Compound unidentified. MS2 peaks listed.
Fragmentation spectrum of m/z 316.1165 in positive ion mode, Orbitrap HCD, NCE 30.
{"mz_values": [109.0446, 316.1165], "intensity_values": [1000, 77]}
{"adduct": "[M+H]+", "formula": "C18H18FNOS", "smiles": "Fc1ccc(COc2ccccc2C(=S)N2CCCC2)cc1"}
